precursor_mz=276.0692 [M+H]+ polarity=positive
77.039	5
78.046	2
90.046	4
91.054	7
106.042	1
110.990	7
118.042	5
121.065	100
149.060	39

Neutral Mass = 275.0616
Formula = C14H13NO3S
Precursor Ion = C14H14NO3S+
Fragments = 149.060 C9H9O2+; 121.065 C8H9O+; 110.990 C5H3OS+
Smiles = COC(=O)c1ccc(CNC(=O)c2ccsc2)cc1
Instrument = Bruker timsTOF Pro 2
Collision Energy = 40 eV
Ccs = 167.3
